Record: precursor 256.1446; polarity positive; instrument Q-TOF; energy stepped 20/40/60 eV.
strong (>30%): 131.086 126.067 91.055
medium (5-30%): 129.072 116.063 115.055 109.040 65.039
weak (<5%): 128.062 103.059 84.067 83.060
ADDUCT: [M+H]+
FORMULA: C15H17N3O
SMILES: Cn1cc(C(=O)NC2CCCc3ccccc32)cn1
